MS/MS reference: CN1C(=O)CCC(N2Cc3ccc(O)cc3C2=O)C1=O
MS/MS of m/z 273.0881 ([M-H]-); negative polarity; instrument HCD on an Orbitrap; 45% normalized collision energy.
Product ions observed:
productMz 138.0426, ab 140
productMz 160.0396, ab 999
productMz 172.0395, ab 163
productMz 174.0553, ab 197
productMz 188.0707, ab 367
productMz 216.0656, ab 751
productMz 273.0865, ab 172
